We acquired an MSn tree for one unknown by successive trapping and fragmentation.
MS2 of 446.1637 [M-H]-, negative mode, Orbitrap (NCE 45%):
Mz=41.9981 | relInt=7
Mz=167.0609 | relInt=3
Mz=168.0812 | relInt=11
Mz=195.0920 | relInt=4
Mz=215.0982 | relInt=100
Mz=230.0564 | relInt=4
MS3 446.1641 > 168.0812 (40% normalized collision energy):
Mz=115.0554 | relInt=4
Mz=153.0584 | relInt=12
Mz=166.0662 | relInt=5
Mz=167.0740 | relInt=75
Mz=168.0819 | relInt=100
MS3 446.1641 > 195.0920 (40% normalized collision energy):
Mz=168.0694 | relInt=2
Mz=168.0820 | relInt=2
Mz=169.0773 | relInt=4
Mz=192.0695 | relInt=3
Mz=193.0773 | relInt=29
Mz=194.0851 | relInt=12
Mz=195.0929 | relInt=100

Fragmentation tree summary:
C24H21FN5O3- -(C11H10FN3O3)-> C13H11N2-
FORMULA: C24H22FN5O3
SMILES: Cc1ccc(-n2nc(C(=O)Nc3cccc(C4(C)NC(=O)NC4=O)c3)c3c2CCC3)c(F)c1
